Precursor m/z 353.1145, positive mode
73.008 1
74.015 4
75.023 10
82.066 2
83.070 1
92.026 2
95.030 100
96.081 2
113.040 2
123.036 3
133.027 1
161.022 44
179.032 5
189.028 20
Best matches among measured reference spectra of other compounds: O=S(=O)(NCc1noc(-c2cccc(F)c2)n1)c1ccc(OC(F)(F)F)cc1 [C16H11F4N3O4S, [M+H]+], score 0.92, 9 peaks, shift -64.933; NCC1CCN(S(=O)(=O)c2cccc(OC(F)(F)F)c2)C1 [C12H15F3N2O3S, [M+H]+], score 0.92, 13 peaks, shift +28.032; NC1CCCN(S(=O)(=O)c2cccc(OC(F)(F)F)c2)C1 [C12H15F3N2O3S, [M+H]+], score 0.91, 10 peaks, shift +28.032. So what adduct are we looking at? [M+H]+. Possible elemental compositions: C14H19F3N2O3S (+1.1 ppm), C8H20F3N6O2PS (+4.0 ppm), C14H14F2N6O3 (-6.6 ppm), C13H21FN2O6S (-9.1 ppm); 103 CHNOPSFCl formulas within 10 ppm. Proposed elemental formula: C14H19F3N2O3S. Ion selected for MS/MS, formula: C14H20F3N2O3S+. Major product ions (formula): 161.022 C7H4F3O+; 74.015 C6H2+. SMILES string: CC(N)C1CCCN(S(=O)(=O)c2cccc(OC(F)(F)F)c2)C1. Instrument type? Bruker timsTOF Pro 2. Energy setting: 60 eV. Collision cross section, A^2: 177.1.
